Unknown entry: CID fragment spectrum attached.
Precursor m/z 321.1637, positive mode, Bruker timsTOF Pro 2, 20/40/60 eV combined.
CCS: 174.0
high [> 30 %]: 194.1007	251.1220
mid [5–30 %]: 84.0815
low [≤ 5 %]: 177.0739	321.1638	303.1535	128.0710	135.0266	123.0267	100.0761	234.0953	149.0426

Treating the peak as [M+H]+ leaves a neutral of 321.1637 - 1.0073 = 320.1564 Da.
Formula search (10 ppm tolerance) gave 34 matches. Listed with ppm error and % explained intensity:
C17H24N2O2S +1.8 ppm, 95%
C12H25ClN6S +4.5 ppm, 85%
C10H21FN8OS +6.6 ppm, 91%
C17H24N2O2S explains the most fragment signal, so it is taken as the formula (+1.8 ppm, 7 rings plus double bonds).
Main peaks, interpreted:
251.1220 C13H19N2OS+, loss of C4H6O
194.1007 C11H16NS+, loss of C6H9NO2
177.0739 C11H13S+, loss of C6H12N2O2
84.0815 C5H10N+, loss of C12H15NO2S
Here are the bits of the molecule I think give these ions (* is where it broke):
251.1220 *NCC(=O)N1CCC(CSc2ccccc2)C1
194.1007 *N1CCC(CSc2ccccc2)C1
177.0739 *CCC(C*)CSc1ccccc1
84.0815 *CC1CCN(*)C1
Spectrum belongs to N-(2-oxo-2-{3-[(phenylsulfanyl)methyl]pyrrolidin-1-yl}ethyl)butanamide (C17H24N2O2S); structure given as CCCC(=O)NCC(=O)N1CCC(CSc2ccccc2)C1.
